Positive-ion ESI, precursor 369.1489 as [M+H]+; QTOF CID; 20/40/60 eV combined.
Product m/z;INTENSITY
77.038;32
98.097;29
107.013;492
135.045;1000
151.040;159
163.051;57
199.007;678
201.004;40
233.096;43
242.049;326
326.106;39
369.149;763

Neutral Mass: 368.1406
Formula: C17H24N2O5S
Precursor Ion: C17H25N2O5S+
Fragments: 242.049 C10H12NO4S+; 233.096 C9H17N2O3S+; 199.007 C8H7O4S+; 135.045 C8H7O2+; 107.013 C6H3O2+
Rdbe: 7
Groups: amide; sulfonamide; benzene ring; piperidine
Smiles: O=C(CN(C)S(=O)(=O)c1ccc2c(c1)OCCO2)N1CCCC(C)C1
Name: N-methyl-N-[2-(3-methylpiperidin-1-yl)-2-oxoethyl]-2,3-dihydro-1,4-benzodioxine-6-sulfonamide
